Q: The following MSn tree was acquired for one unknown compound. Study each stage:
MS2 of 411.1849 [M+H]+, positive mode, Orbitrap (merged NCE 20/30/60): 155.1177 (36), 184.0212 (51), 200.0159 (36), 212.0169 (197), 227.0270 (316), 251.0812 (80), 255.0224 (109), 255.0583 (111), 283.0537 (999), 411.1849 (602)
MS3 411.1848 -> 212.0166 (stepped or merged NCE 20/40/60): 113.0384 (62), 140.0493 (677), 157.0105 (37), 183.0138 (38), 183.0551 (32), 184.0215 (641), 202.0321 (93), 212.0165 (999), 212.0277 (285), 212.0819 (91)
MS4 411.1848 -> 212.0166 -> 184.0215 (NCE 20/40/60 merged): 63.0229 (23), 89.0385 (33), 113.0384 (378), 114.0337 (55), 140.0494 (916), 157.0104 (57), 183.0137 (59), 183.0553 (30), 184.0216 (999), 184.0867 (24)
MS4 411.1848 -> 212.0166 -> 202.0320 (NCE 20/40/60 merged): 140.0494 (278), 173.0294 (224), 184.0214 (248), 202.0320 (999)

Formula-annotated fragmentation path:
C22H27N4O2S+ -(C10H21N3O)-> C12H6NOS+ -(CO)-> C11H6NS+
Q: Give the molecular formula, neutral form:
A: C22H26N4O2S
Q: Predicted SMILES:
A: CCCN1CCN(C(=O)c2ccc3c(c2)Sc2ncccc2C(=O)N3CC)CC1
Q: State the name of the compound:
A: 6-ethyl-9-[(4-propylpiperazino)carbonyl]pyrido[2,3-b][1,5]benzothiazepin-5(6H)-one
